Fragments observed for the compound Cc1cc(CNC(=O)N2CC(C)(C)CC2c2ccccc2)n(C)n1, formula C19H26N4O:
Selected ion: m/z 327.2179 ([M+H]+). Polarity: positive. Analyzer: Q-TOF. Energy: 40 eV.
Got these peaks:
202.123; I=7 (C13H16NO+)
174.129; I=5 (C12H16N+)
159.118; I=10 (C12H15+)
152.082; I=100 (C7H10N3O+)
145.102; I=3 (C11H13+)
117.070; I=21 (C9H9+)
109.077; I=53 (C6H9N2+)
97.077; I=15 (C5H9N2+)
91.055; I=14 (C7H7+)
